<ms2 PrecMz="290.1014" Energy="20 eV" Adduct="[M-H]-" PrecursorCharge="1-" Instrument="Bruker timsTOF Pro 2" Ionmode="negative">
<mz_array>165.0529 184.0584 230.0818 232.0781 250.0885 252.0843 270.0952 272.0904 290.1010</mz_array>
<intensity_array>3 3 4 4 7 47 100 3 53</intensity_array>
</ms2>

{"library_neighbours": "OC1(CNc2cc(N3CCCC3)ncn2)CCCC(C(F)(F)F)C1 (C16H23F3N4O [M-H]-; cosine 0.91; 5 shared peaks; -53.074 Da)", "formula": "C13H16F3NO3", "precursor_ion": "C13H15F3NO3-", "smiles": "O=C(NCC1(O)CCCC(C(F)(F)F)C1)c1ccco1"}
